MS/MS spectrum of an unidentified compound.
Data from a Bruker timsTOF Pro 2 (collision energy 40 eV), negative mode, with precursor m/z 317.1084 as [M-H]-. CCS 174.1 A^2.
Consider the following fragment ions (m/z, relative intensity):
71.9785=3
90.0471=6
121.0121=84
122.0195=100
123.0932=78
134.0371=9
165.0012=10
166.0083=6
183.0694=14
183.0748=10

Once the [M-H]- adduct is accounted for, M = 317.1084 + 1.0073 = 318.1157 Da.
Q: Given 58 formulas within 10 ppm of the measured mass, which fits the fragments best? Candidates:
C12H19FN4O3S -1.6 ppm, 100%
C15H18N4O2S +2.0 ppm, 100%
C10H19ClN8S +4.7 ppm, 100%
Both C15H18N4O2S and C10H19ClN8S annotate the same product ions, yet the formula is C15H18N4O2S (+2.0 ppm, RDBE 9).
Can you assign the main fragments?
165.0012 C8H5O2S-, loss of C7H12N4
122.0195 C7H6S-, loss of C8H11N4O2
121.0121 C7H5S-, loss of C8H12N4O2
90.0471 C7H6-, loss of C8H11N4O2S
Spectrum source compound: C1CCC(n2nnnc2SCc2ccc(C(=O)O)cc2)CC1, C15H18N4O2S.
